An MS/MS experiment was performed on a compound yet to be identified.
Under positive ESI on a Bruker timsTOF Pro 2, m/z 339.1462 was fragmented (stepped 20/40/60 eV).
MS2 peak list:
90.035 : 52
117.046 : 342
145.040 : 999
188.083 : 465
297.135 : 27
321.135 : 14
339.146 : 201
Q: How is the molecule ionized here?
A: [M+H]+
Q: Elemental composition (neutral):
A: C18H18N4O3
Q: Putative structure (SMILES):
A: CC(=O)Nc1cccc(OCCNC(=O)c2ccc3[nH]cnc3c2)c1
